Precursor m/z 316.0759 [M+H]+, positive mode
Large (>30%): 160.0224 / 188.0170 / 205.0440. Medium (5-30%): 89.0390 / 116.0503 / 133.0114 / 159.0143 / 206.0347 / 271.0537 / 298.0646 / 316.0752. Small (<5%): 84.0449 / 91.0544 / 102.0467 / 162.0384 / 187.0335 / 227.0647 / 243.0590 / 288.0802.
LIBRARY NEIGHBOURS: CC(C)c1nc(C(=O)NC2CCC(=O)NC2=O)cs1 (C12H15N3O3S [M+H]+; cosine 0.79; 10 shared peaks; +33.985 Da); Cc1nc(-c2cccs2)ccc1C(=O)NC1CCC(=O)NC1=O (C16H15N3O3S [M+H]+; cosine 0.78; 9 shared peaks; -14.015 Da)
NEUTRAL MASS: 315.0678
FORMULA: C15H13N3O3S
SMILES: O=C1CCC(NC(=O)c2nc(-c3ccccc3)cs2)C(=O)N1
INSTRUMENT: Bruker timsTOF Pro 2
COLLISION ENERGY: stepped 20/40/60 eV
CCS: 176.4
